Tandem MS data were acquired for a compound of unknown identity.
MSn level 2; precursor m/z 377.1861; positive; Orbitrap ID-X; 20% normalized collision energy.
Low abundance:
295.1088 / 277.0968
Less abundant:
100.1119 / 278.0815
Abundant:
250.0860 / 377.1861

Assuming [M+H]+, what neutral mass results? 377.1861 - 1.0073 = 376.1788 Da.
38 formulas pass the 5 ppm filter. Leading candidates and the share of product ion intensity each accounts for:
C23H24N2O3 +0.3 ppm, 100%
C15H25F5N2O3 +0.8 ppm, 100%
C13H22F2N8O3 +1.4 ppm, 100%
C16H24N8OS -1.5 ppm, 100%
Candidate C23H24N2O3 preferred (+0.3 ppm, RDBE 13); candidates such as C15H25F5N2O3 achieve the same coverage only with more heteroatom kinds.
Fragment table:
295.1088 C17H15N2O3+, loss of C6H10
278.0815 C17H12NO3+, loss of C6H13N
250.0860 C16H12NO2+, loss of C7H13NO
100.1119 C6H14N+, loss of C17H11NO3
Fragments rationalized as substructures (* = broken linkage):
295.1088 *NC(=O)C(Cc1ccccc1)N1C(=O)c2ccccc2C1=O
278.0815 *C(=O)C(Cc1ccccc1)N1C(=O)c2ccccc2C1=O
250.0860 *C(Cc1ccccc1)N1C(=O)c2ccccc2C1=O
100.1119 *NC1CCCCC1
Formula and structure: C23H24N2O3; O=C(NC1CCCCC1)C(Cc1ccccc1)N1C(=O)c2ccccc2C1=O
Isomers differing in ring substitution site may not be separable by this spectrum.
